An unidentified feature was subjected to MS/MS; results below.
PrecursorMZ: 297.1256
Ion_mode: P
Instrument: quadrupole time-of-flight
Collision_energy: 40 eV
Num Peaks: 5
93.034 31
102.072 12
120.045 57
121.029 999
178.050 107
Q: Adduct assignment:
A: [M+H]+
Q: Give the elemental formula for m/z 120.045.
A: C7H6NO+
Q: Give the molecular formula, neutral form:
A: C14H17FN2O4
Q: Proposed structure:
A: NC(=O)COc1ccc(C(=O)N2CC(F)CC2CO)cc1
